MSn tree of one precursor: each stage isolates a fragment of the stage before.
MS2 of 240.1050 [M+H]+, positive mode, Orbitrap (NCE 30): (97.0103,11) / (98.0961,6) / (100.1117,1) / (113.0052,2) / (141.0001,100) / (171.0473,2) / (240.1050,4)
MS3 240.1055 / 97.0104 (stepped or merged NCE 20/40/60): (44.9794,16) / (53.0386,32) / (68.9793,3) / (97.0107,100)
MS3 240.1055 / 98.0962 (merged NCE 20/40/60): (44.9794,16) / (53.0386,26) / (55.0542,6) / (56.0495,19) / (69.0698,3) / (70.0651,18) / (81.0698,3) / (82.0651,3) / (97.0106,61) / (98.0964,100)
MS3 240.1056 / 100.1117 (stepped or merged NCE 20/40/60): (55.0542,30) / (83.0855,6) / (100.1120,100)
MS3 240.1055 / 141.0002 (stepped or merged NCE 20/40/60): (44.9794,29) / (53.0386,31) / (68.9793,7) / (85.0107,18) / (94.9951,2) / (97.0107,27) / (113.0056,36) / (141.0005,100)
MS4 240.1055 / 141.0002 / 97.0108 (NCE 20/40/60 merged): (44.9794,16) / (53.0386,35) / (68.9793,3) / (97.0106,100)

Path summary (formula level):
C12H18NO2S+, minus C7H13NO2 gives C5H5S+
C12H18NO2S+, minus C6H6O2S gives C6H12N+
C12H18NO2S+, minus C6H4O2S gives C6H14N+
C12H18NO2S+, minus C6H13N gives C6H5O2S+, minus CO2 gives C5H5S+
1. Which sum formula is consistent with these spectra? C12H17NO2S
2. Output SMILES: CC1CCCN(Cc2ccc(C(=O)O)s2)C1
